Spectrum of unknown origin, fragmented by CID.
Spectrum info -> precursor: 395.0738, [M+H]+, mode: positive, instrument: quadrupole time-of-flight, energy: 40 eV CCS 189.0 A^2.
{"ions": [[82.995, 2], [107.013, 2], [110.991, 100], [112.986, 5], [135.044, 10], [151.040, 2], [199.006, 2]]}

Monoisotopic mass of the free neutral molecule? 394.0657. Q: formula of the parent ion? C17H19N2O5S2+. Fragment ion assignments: 135.044 C8H7O2+, 110.991 C5H3OS+. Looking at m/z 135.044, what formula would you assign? C8H7O2+. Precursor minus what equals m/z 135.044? C9H12N2O3S2. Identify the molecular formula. C17H18N2O5S2. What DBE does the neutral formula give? 10. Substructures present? amide, sulfonamide, benzene ring, piperazine, thiophene. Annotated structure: O=C(c1cccs1)N1CCN(S(=O)(=O)c2ccc3c(c2)OCCO3)CC1.
